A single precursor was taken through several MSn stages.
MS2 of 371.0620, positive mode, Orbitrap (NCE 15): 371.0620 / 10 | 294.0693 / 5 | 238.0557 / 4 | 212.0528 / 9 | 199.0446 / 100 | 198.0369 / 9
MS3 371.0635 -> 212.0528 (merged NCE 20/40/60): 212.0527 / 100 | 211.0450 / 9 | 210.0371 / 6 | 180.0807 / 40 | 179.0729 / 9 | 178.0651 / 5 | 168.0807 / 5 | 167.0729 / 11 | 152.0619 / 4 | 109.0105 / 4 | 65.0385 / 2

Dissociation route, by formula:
C17H15N4O2S2+ -(C4H5N3O2S)-> C13H10NS+
Adduct: [M+H]+
Formula: C17H14N4O2S2
Smiles: NC(=O)CSc1nnc(CN2c3ccccc3Sc3ccccc32)o1
